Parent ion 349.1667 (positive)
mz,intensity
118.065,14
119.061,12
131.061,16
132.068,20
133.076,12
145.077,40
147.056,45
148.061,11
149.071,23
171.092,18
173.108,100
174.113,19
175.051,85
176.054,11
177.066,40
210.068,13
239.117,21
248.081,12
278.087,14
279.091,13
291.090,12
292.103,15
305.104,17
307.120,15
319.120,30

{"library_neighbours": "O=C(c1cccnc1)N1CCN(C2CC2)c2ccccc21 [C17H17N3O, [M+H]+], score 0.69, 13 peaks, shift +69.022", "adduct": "[M+H]+", "candidate_formulas": "C12H22ClFN8O (+1.5 ppm), C20H20N4O2 (+2.3 ppm), C19H24O6 (+6.1 ppm), C14H25ClN4O4 (+8.6 ppm); 61 CHNOPSFCl formulas within 10 ppm", "formula": "C20H20N4O2", "precursor_ion": "C20H21N4O2+", "fragments": "177.066 C9H9N2O2+, 175.051 C9H7N2O2+, 173.108 C11H13N2+, 147.056 C8H7N2O+, 145.077 C9H9N2+", "name": "1-cyclopropyl-4-{3-ethyl-[1,2]oxazolo[5,4-b]pyridine-5-carbonyl}-1,2,3,4-tetrahydroquinoxaline", "smiles": "CCc1noc2ncc(C(=O)N3CCN(C4CC4)c4ccccc43)cc12", "instrument": "Bruker timsTOF Pro 2", "collision_energy": "40 eV", "ccs": "184.0"}
